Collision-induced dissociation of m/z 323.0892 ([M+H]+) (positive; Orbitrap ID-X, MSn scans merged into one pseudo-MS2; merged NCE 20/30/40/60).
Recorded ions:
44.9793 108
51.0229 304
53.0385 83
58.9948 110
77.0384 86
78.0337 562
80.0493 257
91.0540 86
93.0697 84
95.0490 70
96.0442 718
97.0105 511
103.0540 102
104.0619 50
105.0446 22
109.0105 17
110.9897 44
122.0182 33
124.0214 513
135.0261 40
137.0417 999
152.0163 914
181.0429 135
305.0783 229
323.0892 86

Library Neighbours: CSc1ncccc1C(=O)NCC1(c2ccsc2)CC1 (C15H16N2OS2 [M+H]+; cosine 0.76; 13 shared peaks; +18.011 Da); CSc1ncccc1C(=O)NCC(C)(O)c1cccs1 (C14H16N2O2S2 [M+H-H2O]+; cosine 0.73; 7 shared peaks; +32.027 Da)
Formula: C15H18N2O2S2
Fragments: 152.0163 C7H6NOS+, 137.0417 C8H9S+, 124.0214 C6H6NS+, 97.0105 C5H5S+, 96.0442 C5H6NO+, 80.0493 C5H6N+, 78.0337 C5H4N+, 51.0229 C4H3+
Smiles: CSc1ncccc1C(=O)NCC(C)(O)Cc1ccsc1
Name: N-{2-hydroxy-2-[(thiophen-3-yl)methyl]propyl}-2-(methylsulfanyl)pyridine-3-carboxamide
